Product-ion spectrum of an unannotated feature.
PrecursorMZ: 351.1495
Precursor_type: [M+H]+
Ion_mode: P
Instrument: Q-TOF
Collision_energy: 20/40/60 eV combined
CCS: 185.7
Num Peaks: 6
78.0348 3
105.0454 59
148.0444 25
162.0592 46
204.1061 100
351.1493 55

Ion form [M+H]+; neutral M computed as 351.1495 - 1.0073 = 350.1422.
Taking C16H22N4O3S from the 70 candidates at 10 ppm (+2.7 ppm error, RDBE 8).
Here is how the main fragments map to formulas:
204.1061 C9H18NO2S+, loss of C7H5N3O
162.0592 C6H12NO2S+, loss of C10H11N3O
148.0444 C5H10NO2S+, loss of C11H13N3O
78.0348 C5H4N+, loss of C11H19N3O3S
Portions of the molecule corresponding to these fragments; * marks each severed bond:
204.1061 *CN(CCCC)C1CCS(=O)(=O)C1
78.0348 *c1cccnc1
ID: CCCCN(Cc1nc(-c2cccnc2)no1)C1CCS(=O)(=O)C1  FORMULA: C16H22N4O3S
